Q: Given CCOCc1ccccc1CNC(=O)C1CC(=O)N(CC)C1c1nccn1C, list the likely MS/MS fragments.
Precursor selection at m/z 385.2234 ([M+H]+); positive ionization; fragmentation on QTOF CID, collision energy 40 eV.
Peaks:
High [> 30 %]: 138.0557 [C7H8NO2+], 138.1036 [C7H12N3+], 146.0612 [C9H8NO+], 149.0720 [C8H9N2O+]
Mid [5–30 %]: 83.0610 [C4H7N2+], 105.0707 [C8H9+], 112.0766 [C6H10NO+], 118.0659 [C8H8N+], 121.0769 [C7H9N2+], 175.0511 [C9H7N2O2+], 192.1132 [C10H14N3O+], 194.1300 [C10H16N3O+], 220.1094 [C11H14N3O2+], 228.1136, 257.1288 [C15H17N2O2+]
CCS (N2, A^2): 189.2
